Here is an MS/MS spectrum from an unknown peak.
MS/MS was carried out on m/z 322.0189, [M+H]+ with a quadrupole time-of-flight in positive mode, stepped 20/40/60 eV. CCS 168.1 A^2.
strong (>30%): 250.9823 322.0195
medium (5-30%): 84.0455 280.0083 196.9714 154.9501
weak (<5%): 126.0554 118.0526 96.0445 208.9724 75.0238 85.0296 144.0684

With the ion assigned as [M+H]+, the free molecule has mass 322.0189 - 1.0073 = 321.0116.
The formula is C13H12BrN3O2 (+1.0 ppm, RDBE 9).
Taking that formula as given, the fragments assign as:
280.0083 C11H11BrN3O+, loss of ketene (C2H2O)
250.9823 C10H8BrN2O+, loss of C3H5NO
196.9714 C7H6BrN2+, loss of C6H7NO2
154.9501 C6H4Br+, loss of C7H9N3O2
84.0455 C4H6NO+, loss of C9H7BrN2O
Fragments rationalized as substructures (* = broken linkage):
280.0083 *N1CC(c2nc(-c3ccccc3Br)no2)C1
154.9501 *c1ccccc1Br
Verdict: 1-{3-[3-(2-bromophenyl)-1,2,4-oxadiazol-5-yl]azetidin-1-yl}ethan-1-one, formula C13H12BrN3O2, SMILES CC(=O)N1CC(c2nc(-c3ccccc3Br)no2)C1.
